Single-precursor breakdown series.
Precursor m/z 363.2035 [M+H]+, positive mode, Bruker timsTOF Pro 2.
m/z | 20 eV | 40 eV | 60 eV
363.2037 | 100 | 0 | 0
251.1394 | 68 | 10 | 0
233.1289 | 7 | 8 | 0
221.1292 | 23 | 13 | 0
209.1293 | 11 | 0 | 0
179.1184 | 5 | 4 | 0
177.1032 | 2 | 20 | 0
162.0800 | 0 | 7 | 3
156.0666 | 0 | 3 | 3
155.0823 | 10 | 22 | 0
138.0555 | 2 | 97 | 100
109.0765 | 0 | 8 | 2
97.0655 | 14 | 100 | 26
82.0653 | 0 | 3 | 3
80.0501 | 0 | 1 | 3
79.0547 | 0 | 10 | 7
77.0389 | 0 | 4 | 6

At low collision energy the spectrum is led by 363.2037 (C18H27N4O4+); at high energy, 138.0555 (C7H8NO2+) takes over.
Question: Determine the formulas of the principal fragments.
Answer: 251.1394 C13H19N2O3+; 221.1292 C12H17N2O2+; 209.1293 C11H17N2O2+; 177.1032 C10H13N2O+; 155.0823 C7H11N2O2+; 138.0555 C7H8NO2+; 97.0655 C6H9O+; 79.0547 C6H7+
Question: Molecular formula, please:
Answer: C18H26N4O4
Question: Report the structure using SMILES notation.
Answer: CC(C)c1noc(C(NC(=O)c2cc(C(C)C)on2)C2CCOCC2)n1
